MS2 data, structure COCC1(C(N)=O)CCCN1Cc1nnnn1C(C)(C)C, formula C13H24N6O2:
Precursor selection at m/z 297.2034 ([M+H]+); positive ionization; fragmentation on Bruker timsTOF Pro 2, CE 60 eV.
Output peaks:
strong (>30%): 82.0662 [C5H8N+] 114.0920 [C6H12NO+]
medium (5-30%): 85.0660 [C5H9O+] 108.0815 [C7H10N+] 126.0920 [C7H12NO+]
weak (<5%): 67.0428 [C4H5N+] 80.0506 [C5H6N+] 84.0817 [C5H10N+] 86.0611 [C4H8NO+]
CCS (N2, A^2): 167.4
